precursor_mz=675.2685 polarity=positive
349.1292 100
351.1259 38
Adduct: [2M+Na]+
Formula: C16H23ClN2O3
Rdbe: 6
Instrument: Bruker timsTOF Pro 2
Collision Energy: 40 eV
Ccs: 249.7
